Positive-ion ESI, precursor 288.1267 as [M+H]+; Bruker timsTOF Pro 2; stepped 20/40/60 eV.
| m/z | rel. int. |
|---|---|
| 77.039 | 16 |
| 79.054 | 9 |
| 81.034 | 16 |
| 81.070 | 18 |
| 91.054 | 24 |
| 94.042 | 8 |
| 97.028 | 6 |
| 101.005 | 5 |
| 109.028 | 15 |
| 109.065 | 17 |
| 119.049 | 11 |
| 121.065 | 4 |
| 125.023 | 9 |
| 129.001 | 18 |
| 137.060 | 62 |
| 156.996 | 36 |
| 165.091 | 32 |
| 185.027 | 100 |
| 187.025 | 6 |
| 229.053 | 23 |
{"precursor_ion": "C13H22NO4S+", "formula": "C13H21NO4S", "rdbe": "4", "groups": "sulfonamide, benzene ring", "smiles": "CCOc1ccc(OCC)c(S(=O)(=O)NC(C)C)c1"}
